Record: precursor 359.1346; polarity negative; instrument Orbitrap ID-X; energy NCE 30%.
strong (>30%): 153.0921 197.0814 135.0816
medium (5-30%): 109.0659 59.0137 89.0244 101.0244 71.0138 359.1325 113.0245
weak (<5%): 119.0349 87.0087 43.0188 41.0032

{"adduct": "[M-H]-", "neutral_mass": "360.1420", "candidate_formulas": "C16H24O9 (-0.4 ppm), C12H20F4N4O4 (-0.5 ppm), C14H30Cl2N2O2S (+3.8 ppm), C15H27F3O2S2 (+3.9 ppm); 43 CHNOPSFCl formulas within 5 ppm", "formula": "C16H24O9", "smiles": "CC1CCC2C(C(=O)O)=COC(OC3OC(CO)C(O)C(O)C3O)C12", "reported_from": "Argylia radiata, Nepeta cataria, Pedicularis verticillata, among others"}
